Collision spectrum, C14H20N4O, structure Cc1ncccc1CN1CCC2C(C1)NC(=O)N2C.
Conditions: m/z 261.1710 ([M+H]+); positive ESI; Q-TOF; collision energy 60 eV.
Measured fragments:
**large** 77.039 [C6H5+] 93.058 [C6H7N+] 106.066 [C7H8N+]
**medium** 78.035 [C5H4N+] 79.055 [C6H7+] 108.081 [C7H10N+]
**small** 80.050 [C5H6N+] 92.051 [C6H6N+]
Collision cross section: 155.2
